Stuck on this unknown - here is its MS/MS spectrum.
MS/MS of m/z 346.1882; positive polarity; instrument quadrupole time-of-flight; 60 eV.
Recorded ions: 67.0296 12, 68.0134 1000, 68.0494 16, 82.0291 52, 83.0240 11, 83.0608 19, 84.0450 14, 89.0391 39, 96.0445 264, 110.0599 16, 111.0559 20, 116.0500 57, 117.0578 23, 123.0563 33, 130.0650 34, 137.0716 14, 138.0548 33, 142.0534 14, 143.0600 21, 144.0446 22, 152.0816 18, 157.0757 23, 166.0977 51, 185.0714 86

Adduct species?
[M+H]+
Proposed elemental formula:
C17H23N5O3
Proposed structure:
CCc1noc(C)c1C(=O)N1CCN(c2nc(C)cc(OC)n2)CC1
